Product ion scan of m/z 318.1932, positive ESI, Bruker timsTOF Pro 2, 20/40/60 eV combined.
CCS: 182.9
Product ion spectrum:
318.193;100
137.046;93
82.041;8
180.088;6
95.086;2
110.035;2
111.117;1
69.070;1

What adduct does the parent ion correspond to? [M+H]+. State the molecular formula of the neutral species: C16H23N5O2. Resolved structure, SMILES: CC(NC(=O)CC1CCCCC1C)c1nnc2c(=O)[nH]ccn12.
